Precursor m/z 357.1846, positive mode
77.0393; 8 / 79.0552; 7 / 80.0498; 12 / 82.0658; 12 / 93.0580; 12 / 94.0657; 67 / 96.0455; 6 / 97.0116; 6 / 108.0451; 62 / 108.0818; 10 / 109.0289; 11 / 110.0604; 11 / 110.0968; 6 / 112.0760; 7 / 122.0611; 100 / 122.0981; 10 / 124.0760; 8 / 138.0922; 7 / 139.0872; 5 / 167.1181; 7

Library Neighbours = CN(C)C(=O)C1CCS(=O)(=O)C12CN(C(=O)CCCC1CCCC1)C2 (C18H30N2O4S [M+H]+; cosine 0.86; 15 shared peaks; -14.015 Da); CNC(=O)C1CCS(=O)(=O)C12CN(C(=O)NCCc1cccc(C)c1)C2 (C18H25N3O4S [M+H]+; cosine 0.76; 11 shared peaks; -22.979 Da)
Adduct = [M+H]+
Candidate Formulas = C17H28N2O4S (+1.0 ppm), C15H30FO6P (+2.6 ppm), C12H23F3N6O3 (-2.9 ppm), C18H21FN6O (+3.5 ppm), C17H28F4OS (-6.7 ppm); 56 CHNOPSFCl formulas within 10 ppm
Formula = C17H28N2O4S
Smiles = CN(C)C(=O)C1CCS(=O)(=O)C12CN(C(=O)CC1CC(C)(C)C1)C2
Name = 2-[2-(3,3-dimethylcyclobutyl)acetyl]-N,N-dimethyl-5,5-dioxo-5lambda6-thia-2-azaspiro[3.4]octane-8-carboxamide
Instrument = Bruker timsTOF Pro 2
Collision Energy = 60 eV
Ccs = 189.6
